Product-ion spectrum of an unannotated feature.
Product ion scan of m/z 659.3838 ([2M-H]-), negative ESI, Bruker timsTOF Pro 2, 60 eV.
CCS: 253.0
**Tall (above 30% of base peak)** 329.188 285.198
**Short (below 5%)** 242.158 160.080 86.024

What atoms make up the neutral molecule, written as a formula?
C19H26N2O3
Deduced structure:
CN(CC(=O)O)C1CCCN(C(=O)c2ccc3c(c2)CCC3)CC1
